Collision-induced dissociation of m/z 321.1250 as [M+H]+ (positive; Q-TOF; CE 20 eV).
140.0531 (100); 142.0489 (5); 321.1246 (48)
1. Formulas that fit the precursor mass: C13H18F2N2O5 (-2.0 ppm), C14H19F3N2OS (+2.2 ppm), C15H20F3O2P (+7.6 ppm), C12H23ClF2O5 (-7.8 ppm), C16H18ClFN4 (-8.4 ppm); 58 CHNOPSFCl formulas within 10 ppm
2. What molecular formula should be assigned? C14H19F3N2OS
3. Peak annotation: 140.0531 C7H10NS+
4. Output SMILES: CCc1nc(C(C)NC(=O)C2(C(F)(F)F)CCCC2)cs1
